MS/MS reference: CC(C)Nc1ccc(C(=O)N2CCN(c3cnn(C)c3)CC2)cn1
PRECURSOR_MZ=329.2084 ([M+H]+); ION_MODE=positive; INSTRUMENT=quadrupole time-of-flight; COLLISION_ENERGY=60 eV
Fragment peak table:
peaks <- data.frame(x = c(121.040, 93.045, 66.035, 108.056, 123.056, 78.035, 106.030, 95.061),
  I = c(100, 39, 11, 9, 6, 5, 3, 3),
  assignment = c("C6H5N2O+", "C5H5N2+", "C4H4N+", "C5H6N3+", "C6H7N2O+", "C5H4N+", "C6H4NO+", "C5H7N2+"))
